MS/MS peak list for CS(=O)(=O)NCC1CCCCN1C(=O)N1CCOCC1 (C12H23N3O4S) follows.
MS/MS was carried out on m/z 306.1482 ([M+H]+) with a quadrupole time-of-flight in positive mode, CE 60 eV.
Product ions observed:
strong (>30%): 141.1028 [C7H13N2O+] 70.0296 [C3H4NO+]
medium (5-30%): 139.0871 [C7H11N2O+] 114.0557 [C5H8NO2+] 113.1079 [C6H13N2+] 96.0814 [C6H10N+] 88.0766 [C4H10NO+] 85.0403 [C3H5N2O+]
weak (<5%): 98.0967 [C6H12N+] 81.0709 [C6H9+] 79.0551 [C6H7+] 70.0655 [C4H8N+]
Collision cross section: 164.2
